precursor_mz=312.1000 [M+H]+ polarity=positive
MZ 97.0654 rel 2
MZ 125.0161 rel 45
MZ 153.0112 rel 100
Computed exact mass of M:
311.0924
Formulas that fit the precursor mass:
C15H18ClNO4 (+0.9 ppm), C10H19Cl2N5O2 (+3.7 ppm), C16H13N3O4 (+6.8 ppm), C11H22NO5PS (-9.3 ppm), C18H14FNO3 (-9.8 ppm); 50 CHNOPSFCl formulas within 10 ppm
MolecularFormula:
C15H18ClNO4
Identify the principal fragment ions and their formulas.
153.0112 C8H6ClO+, 125.0161 C7H6Cl+
Functional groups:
carboxylic acid, amide, benzene ring, aryl chloride
Translate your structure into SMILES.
Cc1c(Cl)cccc1C(=O)NCC1(C(=O)O)CCOCC1
Which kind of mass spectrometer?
Bruker timsTOF Pro 2
Which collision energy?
40 eV
Collision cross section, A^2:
171.0
